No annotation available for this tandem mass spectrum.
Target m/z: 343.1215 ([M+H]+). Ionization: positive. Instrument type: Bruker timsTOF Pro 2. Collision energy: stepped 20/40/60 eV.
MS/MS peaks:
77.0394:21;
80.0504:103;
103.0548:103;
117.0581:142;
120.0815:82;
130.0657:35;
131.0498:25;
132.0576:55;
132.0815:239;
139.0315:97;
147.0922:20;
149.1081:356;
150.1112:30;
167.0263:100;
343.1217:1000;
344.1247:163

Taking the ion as [M+H]+, the neutral mass is 343.1215 - 1.0073 = 342.1142 Da.
How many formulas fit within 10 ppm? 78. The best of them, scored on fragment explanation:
C14H16F2N4O4 +0.8 ppm, 88%
C19H19ClN2O2 +2.1 ppm, 88%
C10H15FN10OS +2.1 ppm, 90%
C18H19N2O3P +2.6 ppm, 88%
Fragment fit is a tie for C19H19ClN2O2 and C10H15FN10OS. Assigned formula C19H19ClN2O2 (+2.1 ppm, RDBE 11).
Going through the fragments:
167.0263 C9H8ClO+, loss of C10H12N2O
149.1081 C9H13N2+, loss of C10H7ClO2
139.0315 C8H8Cl+, loss of C11H12N2O2
132.0815 C9H10N+, loss of C10H10ClNO2
130.0657 C9H8N+, loss of C10H12ClNO2
120.0815 C8H10N+, loss of C11H10ClNO2
117.0581 C8H7N+, loss of C11H13ClNO2
103.0548 C8H7+, loss of C11H13ClN2O2
80.0504 C5H6N+, loss of C14H14ClNO2
Spectrum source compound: O=C(C1COc2ccc(Cl)cc2C1)N1CCCC1c1ccccn1, C19H19ClN2O2.
